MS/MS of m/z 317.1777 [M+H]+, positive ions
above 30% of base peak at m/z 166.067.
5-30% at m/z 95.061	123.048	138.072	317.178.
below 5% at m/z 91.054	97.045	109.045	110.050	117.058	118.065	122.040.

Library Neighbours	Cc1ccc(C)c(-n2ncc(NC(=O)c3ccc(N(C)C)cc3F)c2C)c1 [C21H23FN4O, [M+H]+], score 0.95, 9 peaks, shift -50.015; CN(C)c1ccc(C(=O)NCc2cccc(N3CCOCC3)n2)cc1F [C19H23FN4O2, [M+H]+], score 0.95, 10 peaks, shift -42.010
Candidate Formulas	C17H21FN4O (+1.5 ppm), C16H26ClFN2O (-4.3 ppm), C18H30Cl2 (-6.4 ppm); 25 CHNOPSFCl formulas within 10 ppm
Formula	C17H21FN4O
Precursor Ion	C17H22FN4O+
Diagnostic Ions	109.045 = fluorobenzyl
Name	N-cyclopropyl-4-(dimethylamino)-3-fluoro-N-[(1-methyl-1H-imidazol-2-yl)methyl]benzamide
Smiles	CN(C)c1ccc(C(=O)N(Cc2nccn2C)C2CC2)cc1F
Instrument	Bruker timsTOF Pro 2
Collision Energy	20/40/60 eV combined
Ccs	176.2
